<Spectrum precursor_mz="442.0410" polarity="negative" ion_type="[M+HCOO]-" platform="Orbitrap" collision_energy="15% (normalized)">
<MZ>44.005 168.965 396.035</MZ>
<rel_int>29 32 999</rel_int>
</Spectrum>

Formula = C19H16BrN3O2
Neutral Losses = CH2O2 (formic acid from the adduct) to 396.035
Groups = amide; benzene ring; aryl bromide
Smiles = Cn1nc(-c2ccc(NC(=O)Cc3ccc(Br)cc3)cc2)ccc1=O
